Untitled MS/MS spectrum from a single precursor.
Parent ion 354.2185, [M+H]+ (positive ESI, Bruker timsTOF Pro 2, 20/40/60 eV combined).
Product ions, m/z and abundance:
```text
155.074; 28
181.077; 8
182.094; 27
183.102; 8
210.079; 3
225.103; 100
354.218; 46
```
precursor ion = C21H28N3O2+
formula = C21H27N3O2
groups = methoxy; urea; benzene ring; pyridine; piperidine
smiles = COC1CCN(C(=O)NC(C)c2ccc(-c3ccncc3)cc2)C(C)C1
